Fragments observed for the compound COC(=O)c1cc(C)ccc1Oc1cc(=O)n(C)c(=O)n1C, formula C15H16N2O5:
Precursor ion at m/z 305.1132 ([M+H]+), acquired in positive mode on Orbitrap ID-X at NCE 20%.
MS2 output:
82.0286 (11) 135.0439 (17) 171.0764 (14) 216.0656 (35) 248.0920 (2) 273.0872 (26) 305.1131 (100)
